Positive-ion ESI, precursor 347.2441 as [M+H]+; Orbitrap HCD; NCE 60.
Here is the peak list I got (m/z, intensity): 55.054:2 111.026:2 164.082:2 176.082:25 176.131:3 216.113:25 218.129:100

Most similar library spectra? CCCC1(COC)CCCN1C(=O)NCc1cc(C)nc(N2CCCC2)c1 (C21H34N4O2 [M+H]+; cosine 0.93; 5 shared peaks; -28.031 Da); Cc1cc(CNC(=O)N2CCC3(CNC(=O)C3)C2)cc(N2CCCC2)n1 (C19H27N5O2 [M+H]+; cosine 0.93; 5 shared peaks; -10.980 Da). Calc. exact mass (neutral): 346.2369. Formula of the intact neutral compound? C19H30N4O2. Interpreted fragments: 218.129 C12H16N3O+, 216.113 C12H14N3O+, 176.082 C9H10N3O+. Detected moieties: urea; pyridine; morpholine; pyrrolidine. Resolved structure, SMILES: CCC1(C)CN(C(=O)NCc2cc(C)nc(N3CCCC3)c2)CCO1.
